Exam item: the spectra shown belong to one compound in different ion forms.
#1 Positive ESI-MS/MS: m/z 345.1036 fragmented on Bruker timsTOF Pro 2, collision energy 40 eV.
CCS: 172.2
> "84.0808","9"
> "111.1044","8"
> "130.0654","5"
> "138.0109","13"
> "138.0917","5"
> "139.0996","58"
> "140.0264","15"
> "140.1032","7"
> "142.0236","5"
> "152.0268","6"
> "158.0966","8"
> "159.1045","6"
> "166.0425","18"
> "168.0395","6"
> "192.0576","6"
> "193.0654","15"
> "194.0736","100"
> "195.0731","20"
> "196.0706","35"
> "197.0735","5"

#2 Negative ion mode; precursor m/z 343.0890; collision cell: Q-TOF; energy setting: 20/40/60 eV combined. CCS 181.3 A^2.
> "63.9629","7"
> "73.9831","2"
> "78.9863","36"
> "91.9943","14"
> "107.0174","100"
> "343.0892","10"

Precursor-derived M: 344.0963 from 345.1036 as [M+H]+; 344.0963 from 343.0890 as [M-H]-.
Formula:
C15H21ClN2O3S
Fragment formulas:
from the [M-H]- precursor, 107.0174 C3H7O2S-; 91.9943 C2H4O2S-; 78.9863 CH3O2S-; 63.9629 O2S-
Proposed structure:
CC(C(=O)NC1CCCN(c2ccccc2Cl)C1)S(C)(=O)=O
